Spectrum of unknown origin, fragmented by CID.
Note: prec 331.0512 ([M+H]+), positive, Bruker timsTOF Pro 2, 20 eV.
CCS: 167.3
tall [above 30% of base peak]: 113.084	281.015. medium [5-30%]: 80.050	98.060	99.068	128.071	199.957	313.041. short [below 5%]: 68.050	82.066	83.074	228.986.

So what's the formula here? C13H15ClN2O4S. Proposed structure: COC1CC(CO)N(S(=O)(=O)c2ccc(C#N)cc2Cl)C1.
